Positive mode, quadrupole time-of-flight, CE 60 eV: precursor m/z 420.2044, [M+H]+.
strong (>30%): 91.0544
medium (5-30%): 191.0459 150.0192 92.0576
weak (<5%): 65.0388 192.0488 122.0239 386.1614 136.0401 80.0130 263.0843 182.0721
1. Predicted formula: C23H25N5O3
2. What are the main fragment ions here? 191.0459 C9H7N2O3+, 91.0544 C7H7+
3. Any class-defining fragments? 91.0544 = benzyl/tropylium
4. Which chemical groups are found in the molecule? amide; benzene ring; furan; pyrazole; pyrimidine
5. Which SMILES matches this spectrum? n1cn(C)c(=O)c2c(C(=O)Nc3cc(C(C)(C)C)nn3Cc3ccccc3)c(C)oc12
6. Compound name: N-(1-benzyl-3-tert-butyl-1H-pyrazol-5-yl)-3,6-dimethyl-4-oxo-3H,4H-furo[2,3-d]pyrimidine-5-carboxamide
